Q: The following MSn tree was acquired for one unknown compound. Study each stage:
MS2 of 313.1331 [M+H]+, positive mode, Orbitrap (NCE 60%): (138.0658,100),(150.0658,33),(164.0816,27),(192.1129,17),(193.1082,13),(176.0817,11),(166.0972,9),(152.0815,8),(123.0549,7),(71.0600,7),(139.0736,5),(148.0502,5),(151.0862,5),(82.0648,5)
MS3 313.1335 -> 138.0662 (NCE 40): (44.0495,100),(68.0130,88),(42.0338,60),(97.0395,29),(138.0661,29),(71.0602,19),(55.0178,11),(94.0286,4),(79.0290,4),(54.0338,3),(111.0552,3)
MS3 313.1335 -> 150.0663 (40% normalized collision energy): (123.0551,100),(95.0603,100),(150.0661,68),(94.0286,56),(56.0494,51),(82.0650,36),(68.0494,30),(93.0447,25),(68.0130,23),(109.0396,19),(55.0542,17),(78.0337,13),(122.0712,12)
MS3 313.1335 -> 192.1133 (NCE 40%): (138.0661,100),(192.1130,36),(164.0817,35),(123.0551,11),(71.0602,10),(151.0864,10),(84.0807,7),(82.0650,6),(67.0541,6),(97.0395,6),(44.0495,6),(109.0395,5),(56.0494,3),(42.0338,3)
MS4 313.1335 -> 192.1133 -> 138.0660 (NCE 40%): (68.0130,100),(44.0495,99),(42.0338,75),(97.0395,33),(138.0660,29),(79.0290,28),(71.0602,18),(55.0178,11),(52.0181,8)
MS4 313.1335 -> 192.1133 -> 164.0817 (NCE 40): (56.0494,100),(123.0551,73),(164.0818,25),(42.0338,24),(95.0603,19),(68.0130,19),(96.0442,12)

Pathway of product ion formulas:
C13H21N4O3S+ -(C7H13NO2S)-> C6H8N3O+
C13H21N4O3S+ -(C6H13NO2S)-> C7H8N3O+
C13H21N4O3S+ -(C3H7NO2S)-> C10H14N3O+ -(C4H6)-> C6H8N3O+
C13H21N4O3S+ -(C3H7NO2S)-> C10H14N3O+ -(C2H4)-> C8H10N3O+
formula: C13H20N4O3S
smiles: C1CC(NS(=O)(=O)C2CC2)CCN1c1cc(OC)ncn1
